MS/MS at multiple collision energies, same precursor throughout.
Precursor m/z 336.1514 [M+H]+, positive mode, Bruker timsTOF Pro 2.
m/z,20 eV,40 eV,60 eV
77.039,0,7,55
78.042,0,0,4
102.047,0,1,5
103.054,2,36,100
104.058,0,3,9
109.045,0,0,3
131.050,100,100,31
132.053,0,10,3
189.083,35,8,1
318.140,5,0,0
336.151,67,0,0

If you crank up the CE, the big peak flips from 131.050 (C9H7O+) to 103.054 (C8H7+).
- What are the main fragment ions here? 189.083 C11H10FN2+, 131.050 C9H7O+, 103.054 C8H7+, 77.039 C6H5+
- Write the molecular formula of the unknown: C20H18FN3O
- Name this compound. 4-ethenyl-N-{2-[1-(4-fluorophenyl)-1H-pyrazol-3-yl]ethyl}benzamide
- Please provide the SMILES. C=Cc1ccc(C(=O)NCCc2ccn(-c3ccc(F)cc3)n2)cc1
